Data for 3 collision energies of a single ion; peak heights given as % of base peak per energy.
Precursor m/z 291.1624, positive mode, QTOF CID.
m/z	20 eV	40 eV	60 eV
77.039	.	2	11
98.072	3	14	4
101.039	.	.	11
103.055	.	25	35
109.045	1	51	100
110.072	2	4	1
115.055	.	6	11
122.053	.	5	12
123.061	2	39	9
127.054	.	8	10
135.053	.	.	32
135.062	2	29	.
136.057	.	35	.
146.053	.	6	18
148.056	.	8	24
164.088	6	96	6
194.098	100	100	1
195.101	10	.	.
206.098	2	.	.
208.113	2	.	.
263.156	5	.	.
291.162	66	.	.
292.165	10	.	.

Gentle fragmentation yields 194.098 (C11H13FNO+) as the main ion, while stronger fragmentation makes 109.045 (C7H6F+) the main ion.
Question: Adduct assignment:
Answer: [M+H]+
Question: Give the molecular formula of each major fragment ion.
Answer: 194.098 C11H13FNO+; 164.088 C10H11FN+; 148.056 C9H7FN+; 146.053 C10H7F+; 136.057 C8H7FN+; 135.062 C9H8F+; 123.061 C8H8F+; 122.053 C8H7F+
Question: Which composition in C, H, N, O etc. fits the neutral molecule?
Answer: C15H19FN4O
Question: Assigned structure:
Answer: CCn1nncc1CN1CCOC(c2ccc(F)cc2)C1
